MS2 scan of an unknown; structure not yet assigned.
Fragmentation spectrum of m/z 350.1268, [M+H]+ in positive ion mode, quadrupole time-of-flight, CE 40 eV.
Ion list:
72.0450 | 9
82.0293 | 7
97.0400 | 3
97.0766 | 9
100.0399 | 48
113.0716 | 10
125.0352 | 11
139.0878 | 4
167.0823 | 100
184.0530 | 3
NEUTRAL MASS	349.1193
FRAGMENTS	167.0823 C8H11N2O2+, 125.0352 C5H5N2O2+, 113.0716 C5H9N2O+, 100.0399 C4H6NO2+, 97.0766 C5H9N2+
FORMULA	C17H20ClN3O3
GROUPS	amide, benzene ring, aryl chloride
NAME	1-(8-chloro-2-methyl-3,4-dihydro-2H-1,4-benzoxazin-4-yl)-3-[5-(propan-2-yl)-1,3,4-oxadiazol-2-yl]propan-1-one
SMILES	CC1CN(C(=O)CCc2nnc(C(C)C)o2)c2cccc(Cl)c2O1
